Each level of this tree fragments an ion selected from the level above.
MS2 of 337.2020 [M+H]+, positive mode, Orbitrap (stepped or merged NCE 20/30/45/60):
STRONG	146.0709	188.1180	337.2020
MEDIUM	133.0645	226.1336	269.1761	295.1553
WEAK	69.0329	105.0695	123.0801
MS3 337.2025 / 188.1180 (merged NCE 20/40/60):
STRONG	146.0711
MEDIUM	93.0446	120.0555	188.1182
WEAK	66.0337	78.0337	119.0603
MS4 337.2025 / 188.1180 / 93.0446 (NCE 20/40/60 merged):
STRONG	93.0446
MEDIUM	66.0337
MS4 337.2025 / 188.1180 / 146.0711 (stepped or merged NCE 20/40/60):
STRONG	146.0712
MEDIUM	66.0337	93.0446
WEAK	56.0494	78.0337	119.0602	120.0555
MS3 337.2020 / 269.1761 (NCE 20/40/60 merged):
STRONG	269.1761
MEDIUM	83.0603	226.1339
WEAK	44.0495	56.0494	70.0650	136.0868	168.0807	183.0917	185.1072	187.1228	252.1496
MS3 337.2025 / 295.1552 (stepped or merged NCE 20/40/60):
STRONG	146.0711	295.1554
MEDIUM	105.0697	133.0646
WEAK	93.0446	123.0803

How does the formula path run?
C20H25N4O+, minus C9H11NO gives C11H14N3+, minus C3H6 gives C8H8N3+
C20H25N4O+, minus C3H6 gives C17H19N4O+
formula: C20H24N4O
smiles: Cc1cc(C)cc(C(=O)NCCc2nc3cccnc3n2C(C)C)c1
name: 3,5-DIMETHYL-N-{2-[3-(PROPAN-2-YL)-3H-IMIDAZO[4,5-B]PYRIDIN-2-YL]ETHYL}BENZAMIDE
